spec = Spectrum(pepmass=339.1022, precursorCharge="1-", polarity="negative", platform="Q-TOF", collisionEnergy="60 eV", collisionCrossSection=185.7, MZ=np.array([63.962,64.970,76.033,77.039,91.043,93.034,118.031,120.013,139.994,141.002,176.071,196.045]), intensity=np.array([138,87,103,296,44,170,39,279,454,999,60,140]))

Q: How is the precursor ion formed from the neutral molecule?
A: [M-H]-
Q: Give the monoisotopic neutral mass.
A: 340.1093
Q: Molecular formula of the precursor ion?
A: C15H19N2O5S-
Q: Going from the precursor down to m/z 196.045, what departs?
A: C6H9NO3
Q: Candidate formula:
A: C15H20N2O5S
Q: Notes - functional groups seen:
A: carboxylic acid, amide, sulfonamide, benzene ring
Q: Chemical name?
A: 3-{[4-(cyclopropylsulfamoyl)phenyl]formamido}-3-methylbutanoic acid
Q: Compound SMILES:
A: CC(C)(CC(=O)O)NC(=O)c1ccc(S(=O)(=O)NC2CC2)cc1
